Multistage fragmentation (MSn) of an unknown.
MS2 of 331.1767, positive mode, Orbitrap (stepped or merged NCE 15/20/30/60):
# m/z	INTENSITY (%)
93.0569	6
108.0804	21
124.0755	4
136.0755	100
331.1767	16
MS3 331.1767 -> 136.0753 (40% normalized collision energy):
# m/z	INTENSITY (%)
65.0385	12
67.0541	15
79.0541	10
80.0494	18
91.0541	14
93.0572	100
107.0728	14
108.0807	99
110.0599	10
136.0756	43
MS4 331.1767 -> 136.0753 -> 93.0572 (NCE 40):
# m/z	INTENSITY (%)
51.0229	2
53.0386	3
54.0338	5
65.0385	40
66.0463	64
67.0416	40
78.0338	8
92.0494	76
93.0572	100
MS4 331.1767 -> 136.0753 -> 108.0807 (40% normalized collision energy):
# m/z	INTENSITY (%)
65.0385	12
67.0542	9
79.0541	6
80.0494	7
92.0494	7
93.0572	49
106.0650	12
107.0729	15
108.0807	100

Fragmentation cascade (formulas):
C17H23N4O3+ -(C9H13N3O2)-> C8H10NO+ -(C2H3O)-> C6H7N+
C17H23N4O3+ -(C9H13N3O2)-> C8H10NO+ -(CO)-> C7H10N+
1. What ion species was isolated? [M+H]+
2. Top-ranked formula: C17H22N4O3
3. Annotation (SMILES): N(Cc1c(C)cc(C)[nH]c1=O)C(=O)c1n[nH]c2c1CC(C)OC2C
